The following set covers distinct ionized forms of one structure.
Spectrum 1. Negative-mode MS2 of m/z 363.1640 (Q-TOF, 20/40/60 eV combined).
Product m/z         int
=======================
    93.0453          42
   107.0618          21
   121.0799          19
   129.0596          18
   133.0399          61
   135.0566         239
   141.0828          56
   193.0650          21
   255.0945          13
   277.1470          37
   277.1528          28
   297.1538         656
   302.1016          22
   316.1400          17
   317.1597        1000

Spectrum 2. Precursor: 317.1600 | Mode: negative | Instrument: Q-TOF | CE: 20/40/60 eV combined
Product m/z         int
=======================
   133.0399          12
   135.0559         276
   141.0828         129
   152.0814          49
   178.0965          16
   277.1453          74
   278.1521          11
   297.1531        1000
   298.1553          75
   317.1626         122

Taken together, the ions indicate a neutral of 318.1658 from 363.1640 as [M+HCOO]-, 318.1673 from 317.1600 as [M-H]-.
Which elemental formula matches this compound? C14H21F3N4O. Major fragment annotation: from the [M+HCOO]- precursor, 317.1597 C14H20F3N4O-; 141.0828 C7H10FN2-; 135.0566 C7H7N2O-; 133.0399 C7H5N2O-; 93.0453 C5H5N2-. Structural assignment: Cn1nccc1CCC(=O)NC1CCCN(CC(F)(F)F)C1. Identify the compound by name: 3-(1-methyl-1H-pyrazol-5-yl)-N-[1-(2,2,2-trifluoroethyl)piperidin-3-yl]propanamide.
